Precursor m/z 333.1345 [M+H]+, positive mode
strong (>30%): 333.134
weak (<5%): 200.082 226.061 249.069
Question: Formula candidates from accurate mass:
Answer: C11H17F5N4O2 (+0.2 ppm), C11H26ClFN4S2 (+0.2 ppm), C19H16N4O2 (-0.3 ppm), C10H22ClFN4O5 (+2.9 ppm), C9H22FN4O6P (+3.4 ppm); 34 CHNOPSFCl formulas within 5 ppm
Question: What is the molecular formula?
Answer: C19H16N4O2
Question: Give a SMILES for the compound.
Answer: Cn1c(C(=O)NCc2ccccc2)cc2c(=O)n3ccccc3nc21
Question: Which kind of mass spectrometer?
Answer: Orbitrap ID-X
Question: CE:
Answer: NCE 20%
